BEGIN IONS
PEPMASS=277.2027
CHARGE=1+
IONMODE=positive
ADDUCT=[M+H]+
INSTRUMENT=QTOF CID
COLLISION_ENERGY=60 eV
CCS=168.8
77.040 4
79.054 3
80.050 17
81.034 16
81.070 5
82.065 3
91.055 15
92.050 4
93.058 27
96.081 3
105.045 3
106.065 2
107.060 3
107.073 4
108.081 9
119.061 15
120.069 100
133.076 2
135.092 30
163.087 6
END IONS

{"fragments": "135.092 C8H11N2+; 120.069 C7H8N2+; 93.058 C6H7N+; 81.034 C5H5O+; 80.050 C5H6N+", "formula": "C15H24N4O", "rdbe": "6", "smiles": "CCc1ncnc(CC)c1C(=O)NCC1CCN(C)C1", "name": "4,6-diethyl-N-[(1-methylpyrrolidin-3-yl)methyl]pyrimidine-5-carboxamide"}
